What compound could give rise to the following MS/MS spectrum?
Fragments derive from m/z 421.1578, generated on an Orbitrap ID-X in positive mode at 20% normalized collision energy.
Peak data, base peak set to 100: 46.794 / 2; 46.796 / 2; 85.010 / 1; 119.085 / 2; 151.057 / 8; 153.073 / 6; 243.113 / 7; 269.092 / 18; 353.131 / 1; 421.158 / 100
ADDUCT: [M+H]+
FORMULA: C24H24N2O3S
SMILES: C(=O)(Nc1ccc2c(c1)CN(C(=O)c1ccco1)CC2)C1(c2cccs2)CCCC1
